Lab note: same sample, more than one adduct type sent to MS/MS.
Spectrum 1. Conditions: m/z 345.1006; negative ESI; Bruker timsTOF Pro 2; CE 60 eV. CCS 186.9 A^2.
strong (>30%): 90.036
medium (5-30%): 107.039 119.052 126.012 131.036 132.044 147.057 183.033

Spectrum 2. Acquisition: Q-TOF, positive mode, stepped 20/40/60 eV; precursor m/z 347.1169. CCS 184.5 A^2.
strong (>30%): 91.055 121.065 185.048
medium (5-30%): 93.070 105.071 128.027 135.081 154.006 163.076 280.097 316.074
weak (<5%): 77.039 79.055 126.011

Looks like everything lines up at 346.1079 from 345.1006 as [M-H]-; 346.1096 from 347.1169 as [M+H]+ neutral.
1. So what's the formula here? C18H19ClN2O3
2. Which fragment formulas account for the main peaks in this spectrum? from the [M+H]+ precursor, 185.048 C8H10ClN2O+; 135.081 C9H11O+; 128.027 C6H7ClN+; 121.065 C8H9O+; 91.055 C7H7+
3. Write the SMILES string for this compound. CNC(=O)c1ccc(Cl)c(NC(=O)CCc2ccccc2OC)c1
